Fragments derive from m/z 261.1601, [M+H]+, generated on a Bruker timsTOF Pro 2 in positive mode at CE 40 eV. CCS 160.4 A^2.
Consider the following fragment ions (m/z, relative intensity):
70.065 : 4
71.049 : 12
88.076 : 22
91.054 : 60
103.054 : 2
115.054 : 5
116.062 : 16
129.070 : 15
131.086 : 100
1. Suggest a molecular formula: C15H20N2O2
2. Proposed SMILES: CC1c2ccccc2CC1NC(=O)NC1CCOC1
